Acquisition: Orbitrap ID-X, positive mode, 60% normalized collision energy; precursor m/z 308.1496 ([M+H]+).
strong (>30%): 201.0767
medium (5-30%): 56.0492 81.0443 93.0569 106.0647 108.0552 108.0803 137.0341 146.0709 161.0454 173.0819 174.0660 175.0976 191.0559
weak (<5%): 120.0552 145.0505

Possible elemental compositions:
C12H17F4N5 (+1.0 ppm), C17H17N5O (-3.2 ppm), C10H22N5O4P (+4.5 ppm); 12 CHNOPSFCl formulas within 5 ppm
What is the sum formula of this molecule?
C17H17N5O
Sum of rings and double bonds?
12
Identify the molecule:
3-{2-CYCLOPROPYL-[1,2,4]TRIAZOLO[1,5-A]PYRIDIN-8-YL}-1-(4-METHYLPHENYL)UREA
Which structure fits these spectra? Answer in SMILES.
c1ccc(NC(=O)Nc2ccc(C)cc2)c2nc(C3CC3)nn12
